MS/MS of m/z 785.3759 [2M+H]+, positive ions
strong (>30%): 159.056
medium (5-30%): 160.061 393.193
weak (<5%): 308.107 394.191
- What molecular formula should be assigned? C22H24N4O3
- Elemental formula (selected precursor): C44H49N8O6+
- Give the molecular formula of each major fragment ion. 393.193 C22H25N4O3+; 159.056 C9H7N2O+
- SMILES: COc1cccc(CC(=O)N2CCN(C(=O)c3ccc4c(c3)ncn4C)CC2)c1
- Instrument: Bruker timsTOF Pro 2
- Collision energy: 60 eV
- CCS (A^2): 265.0
